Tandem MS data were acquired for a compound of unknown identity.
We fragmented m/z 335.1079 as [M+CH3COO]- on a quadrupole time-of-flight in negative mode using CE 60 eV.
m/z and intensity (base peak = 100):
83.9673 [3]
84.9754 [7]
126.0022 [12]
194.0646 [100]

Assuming [M+CH3COO]-, subtracting the adduct gives 335.1079 - 59.0139 = 276.0940 Da for the neutral.
36 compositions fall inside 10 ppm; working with C14H16N2O2S (+2.9 ppm; RDBE 8).
Product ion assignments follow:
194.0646 C10H12NOS-, loss of C6H7NO3
126.0022 C5H4NOS-, loss of C11H15NO3
84.9754 C3HOS-, loss of C13H18N2O3
83.9673 C3OS-, loss of C13H19N2O3
Fragment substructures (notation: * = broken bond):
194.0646 *C(*)NC(=O)C1CSc2ccccc21
The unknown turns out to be N-(2-oxopiperidin-3-yl)-2,3-dihydro-1-benzothiophene-3-carboxamide; its formula is C14H16N2O2S and its SMILES is O=C1NCCCC1NC(=O)C1CSc2ccccc21.
